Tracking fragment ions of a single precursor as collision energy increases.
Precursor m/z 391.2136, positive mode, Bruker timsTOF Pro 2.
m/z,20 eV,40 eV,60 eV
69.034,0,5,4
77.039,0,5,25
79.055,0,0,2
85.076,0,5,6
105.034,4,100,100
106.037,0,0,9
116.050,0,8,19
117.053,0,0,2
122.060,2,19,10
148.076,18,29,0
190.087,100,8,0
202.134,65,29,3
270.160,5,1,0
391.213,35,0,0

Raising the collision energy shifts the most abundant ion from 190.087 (C11H12NO2+) to 105.034 (C7H5O+).
Question: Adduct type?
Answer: [M+H]+
Question: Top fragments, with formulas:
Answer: 202.134 C12H16N3+; 190.087 C11H12NO2+; 148.076 C9H10NO+; 122.060 C7H8NO+; 116.050 C8H6N+; 105.034 C7H5O+; 77.039 C6H5+
Question: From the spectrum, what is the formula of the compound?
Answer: C23H26N4O2
Question: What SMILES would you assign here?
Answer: CC(CC(=O)N1CCN(Cc2ccc(C#N)cc2)CC1)NC(=O)c1ccccc1
Question: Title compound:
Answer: N-(4-{4-[(4-cyanophenyl)methyl]piperazin-1-yl}-4-oxobutan-2-yl)benzamide
